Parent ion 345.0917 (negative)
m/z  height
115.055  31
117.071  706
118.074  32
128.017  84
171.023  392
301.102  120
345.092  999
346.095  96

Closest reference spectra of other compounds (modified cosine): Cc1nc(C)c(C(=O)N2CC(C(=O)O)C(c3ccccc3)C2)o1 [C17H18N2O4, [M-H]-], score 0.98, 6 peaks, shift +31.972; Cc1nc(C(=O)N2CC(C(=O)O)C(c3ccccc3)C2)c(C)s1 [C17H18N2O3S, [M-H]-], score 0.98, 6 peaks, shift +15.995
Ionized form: [M-H]-
Molecular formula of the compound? C17H18N2O4S
Annotation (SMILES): COCc1nc(C(=O)N2CC(C(=O)O)C(c3ccccc3)C2)cs1
Which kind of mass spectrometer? Bruker timsTOF Pro 2
CE: 20/40/60 eV combined
CCS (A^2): 188.9
